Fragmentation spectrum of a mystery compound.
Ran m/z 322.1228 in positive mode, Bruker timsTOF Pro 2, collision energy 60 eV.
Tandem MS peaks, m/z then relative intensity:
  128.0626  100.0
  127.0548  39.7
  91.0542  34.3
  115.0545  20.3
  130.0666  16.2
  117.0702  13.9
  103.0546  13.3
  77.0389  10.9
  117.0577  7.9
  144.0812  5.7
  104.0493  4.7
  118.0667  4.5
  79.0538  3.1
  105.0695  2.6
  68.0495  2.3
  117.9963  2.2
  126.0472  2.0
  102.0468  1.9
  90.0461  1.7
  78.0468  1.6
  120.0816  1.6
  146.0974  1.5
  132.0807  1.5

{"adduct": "[M+H]+", "formula": "C15H19N3O3S", "smiles": "Cc1noc(C)c1S(=O)(=O)NC1CNCC1c1ccccc1"}
